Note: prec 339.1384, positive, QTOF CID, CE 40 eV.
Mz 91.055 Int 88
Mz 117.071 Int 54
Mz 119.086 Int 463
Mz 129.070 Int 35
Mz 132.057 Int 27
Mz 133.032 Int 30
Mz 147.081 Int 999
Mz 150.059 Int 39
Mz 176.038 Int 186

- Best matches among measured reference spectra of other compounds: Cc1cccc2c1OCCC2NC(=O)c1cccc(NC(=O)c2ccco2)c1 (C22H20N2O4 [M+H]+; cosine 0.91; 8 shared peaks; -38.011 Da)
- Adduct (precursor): [M+H]+
- Assigned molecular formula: C16H22N2O4S
- The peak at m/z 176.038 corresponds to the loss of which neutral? C10H13NO
- Characteristic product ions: 91.055 = benzyl/tropylium
- Structure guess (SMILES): Cc1cccc2c1OCCC2NC(=O)N1CCC(S(C)(=O)=O)C1
- Identified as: 3-methanesulfonyl-N-[(4S)-8-methyl-3,4-dihydro-2H-1-benzopyran-4-yl]pyrrolidine-1-carboxamide
